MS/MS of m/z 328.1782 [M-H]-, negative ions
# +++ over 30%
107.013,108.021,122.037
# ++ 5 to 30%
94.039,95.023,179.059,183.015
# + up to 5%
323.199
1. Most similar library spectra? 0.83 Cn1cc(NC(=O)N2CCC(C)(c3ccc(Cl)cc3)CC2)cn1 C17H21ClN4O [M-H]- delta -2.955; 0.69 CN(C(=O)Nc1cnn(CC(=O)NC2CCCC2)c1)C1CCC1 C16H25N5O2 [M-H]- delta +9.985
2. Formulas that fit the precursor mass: C17H23N5O2 (+0.9 ppm), C12H23F4N5O (+4.9 ppm), C11H28ClN5O4 (+7.6 ppm), C10H28N5O5P (+8.1 ppm); 26 CHNOPSFCl formulas within 10 ppm
3. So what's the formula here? C17H23N5O2
4. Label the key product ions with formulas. 179.059 C7H7N4O2-; 122.037 C5H4N3O-; 108.021 C4H2N3O-; 95.023 C4H3N2O-; 94.039 C4H4N3-
5. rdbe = 9
6. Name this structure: 2-[ethyl(methyl)amino]-N-{1-[(methylcarbamoyl)methyl]-1H-pyrazol-4-yl}-2-phenylacetamide
7. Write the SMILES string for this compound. CCN(C)C(C(=O)Nc1cnn(CC(=O)NC)c1)c1ccccc1
8. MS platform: Bruker timsTOF Pro 2
9. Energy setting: 40 eV
10. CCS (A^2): 187.1
